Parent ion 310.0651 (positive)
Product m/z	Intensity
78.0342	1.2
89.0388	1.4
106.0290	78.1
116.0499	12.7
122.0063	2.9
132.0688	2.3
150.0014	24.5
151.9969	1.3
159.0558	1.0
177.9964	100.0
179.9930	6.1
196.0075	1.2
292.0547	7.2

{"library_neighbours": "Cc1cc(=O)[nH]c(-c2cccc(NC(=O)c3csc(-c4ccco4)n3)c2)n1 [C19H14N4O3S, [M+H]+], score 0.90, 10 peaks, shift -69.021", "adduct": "[M+H]+", "formula": "C16H11N3O2S", "smiles": "O=C(Nc1cccc2[nH]ccc12)c1csc(-c2ccco2)n1", "name": "2-(furan-2-yl)-N-(1H-indol-4-yl)-1,3-thiazole-4-carboxamide", "instrument": "Bruker timsTOF Pro 2", "collision_energy": "40 eV", "ccs": "169.6"}
